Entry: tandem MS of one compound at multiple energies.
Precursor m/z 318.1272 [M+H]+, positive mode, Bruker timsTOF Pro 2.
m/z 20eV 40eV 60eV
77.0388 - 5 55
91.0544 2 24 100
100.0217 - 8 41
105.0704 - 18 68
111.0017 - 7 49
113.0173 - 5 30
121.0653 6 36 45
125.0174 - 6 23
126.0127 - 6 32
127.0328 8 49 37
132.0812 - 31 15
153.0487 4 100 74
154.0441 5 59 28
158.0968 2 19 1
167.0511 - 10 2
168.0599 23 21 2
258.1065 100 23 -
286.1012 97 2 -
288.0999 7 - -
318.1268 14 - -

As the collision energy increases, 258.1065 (C14H16N3S+) gives way to 91.0544 (C7H7+) as the dominant ion.
Formula: C16H19N3O2S
Smiles: O=C(C(OC)c1ccccc1)N1CCN(c2nccs2)CC1
